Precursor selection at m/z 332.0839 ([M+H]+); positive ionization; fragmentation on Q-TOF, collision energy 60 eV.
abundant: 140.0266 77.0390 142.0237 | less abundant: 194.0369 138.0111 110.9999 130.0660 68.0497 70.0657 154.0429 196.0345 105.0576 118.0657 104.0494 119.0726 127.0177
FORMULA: C13H18ClN3O3S
SMILES: CN(C)S(=O)(=O)N(C)C1CCN(c2ccccc2Cl)C1=O
